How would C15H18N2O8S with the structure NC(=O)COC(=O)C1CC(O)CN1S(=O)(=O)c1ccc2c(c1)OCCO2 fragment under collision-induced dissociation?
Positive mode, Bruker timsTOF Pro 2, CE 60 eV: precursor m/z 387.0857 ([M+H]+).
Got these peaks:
strong (>30%): 107.0130 [C6H3O2+] 135.0446 [C8H7O2+]
medium (5-30%): 77.0386 [C6H5+] 79.0178 [C5H3O+] 151.0395 163.0508
weak (<5%): 68.0499 [C4H6N+] 79.0542 [C6H7+] 105.0340 [C7H5O+]
CCS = 183.6
